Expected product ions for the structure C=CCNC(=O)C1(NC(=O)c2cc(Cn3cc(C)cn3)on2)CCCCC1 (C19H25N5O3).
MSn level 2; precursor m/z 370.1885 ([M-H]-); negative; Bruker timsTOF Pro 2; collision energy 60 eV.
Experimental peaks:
Mid (5-30%) at m/z 65.999 121.040 162.065 162.068.
High (above 30% of base peak) at m/z 81.046.
Collision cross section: 200.3
